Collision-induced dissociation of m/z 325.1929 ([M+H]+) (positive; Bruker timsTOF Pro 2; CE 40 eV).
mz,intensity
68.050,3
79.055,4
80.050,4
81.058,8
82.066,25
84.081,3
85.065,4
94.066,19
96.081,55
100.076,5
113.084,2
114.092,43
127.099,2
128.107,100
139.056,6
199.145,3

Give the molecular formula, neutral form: C17H25FN2O3. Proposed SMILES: C(C1CC(OC)CN1C)N(C)C(=O)COc1cc(C)ccc1F. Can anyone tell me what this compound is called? 2-(2-fluoro-5-methylphenoxy)-N-{[(2S,4S)-4-methoxy-1-methylpyrrolidin-2-yl]methyl}-N-methylacetamide.
